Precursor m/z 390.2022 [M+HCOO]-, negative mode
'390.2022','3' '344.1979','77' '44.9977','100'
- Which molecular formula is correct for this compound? C19H27N3O3
- For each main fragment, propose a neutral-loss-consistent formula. 344.1979 C19H26N3O3-
- Predicted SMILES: NC(=O)c1cccc(C(=O)NC2CCN(C3CCCCC3O)CC2)c1
- Instrument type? Orbitrap ID-X
- Energy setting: 20% (normalized)
